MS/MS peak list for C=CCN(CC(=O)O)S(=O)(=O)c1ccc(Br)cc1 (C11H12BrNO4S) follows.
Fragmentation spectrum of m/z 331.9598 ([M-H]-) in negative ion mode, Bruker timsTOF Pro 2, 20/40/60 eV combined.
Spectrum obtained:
INTENSE (> 30 %) | 78.919 [Br-],218.912 [C6H4BrO2S-]
MODERATE (5–30 %) | 154.950 [C6H4Br-],273.954 [C9H9BrNO2S-],331.959 [C11H11BrNO4S-]
FAINT (≤ 5 %) | 170.945
